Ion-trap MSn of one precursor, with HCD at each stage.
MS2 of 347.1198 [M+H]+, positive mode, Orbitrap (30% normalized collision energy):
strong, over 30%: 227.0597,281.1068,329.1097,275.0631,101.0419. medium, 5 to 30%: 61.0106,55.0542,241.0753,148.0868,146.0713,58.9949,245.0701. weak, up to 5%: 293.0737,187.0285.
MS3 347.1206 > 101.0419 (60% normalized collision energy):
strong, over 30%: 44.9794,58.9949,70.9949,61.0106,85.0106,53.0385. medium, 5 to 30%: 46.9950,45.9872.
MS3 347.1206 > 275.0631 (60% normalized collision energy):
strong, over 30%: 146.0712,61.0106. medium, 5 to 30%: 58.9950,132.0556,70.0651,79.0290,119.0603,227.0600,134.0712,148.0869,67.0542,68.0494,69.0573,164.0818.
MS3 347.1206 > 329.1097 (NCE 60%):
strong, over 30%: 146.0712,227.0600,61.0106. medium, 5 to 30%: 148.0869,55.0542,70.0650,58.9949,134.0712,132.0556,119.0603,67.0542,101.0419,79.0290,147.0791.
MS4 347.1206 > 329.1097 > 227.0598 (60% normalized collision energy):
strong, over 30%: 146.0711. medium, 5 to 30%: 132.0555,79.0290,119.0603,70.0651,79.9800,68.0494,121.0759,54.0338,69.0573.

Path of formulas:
C13H23N4O3S2+ -(C8H14N4O3S)-> C5H9S+
C13H23N4O3S2+ -(C4H8O)-> C9H15N4O2S2+
C13H23N4O3S2+ -(H2O)-> C13H21N4O2S2+ -(C5H10S)-> C8H11N4O2S+
Formula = C13H22N4O3S2
Name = N-(cyclopropylmethyl)-6-{[2-hydroxy-2-methyl-3-(methylsulfanyl)propyl]amino}pyridazine-3-sulfonamide
Smiles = CSCC(C)(O)CNc1ccc(S(=O)(=O)NCC2CC2)nn1
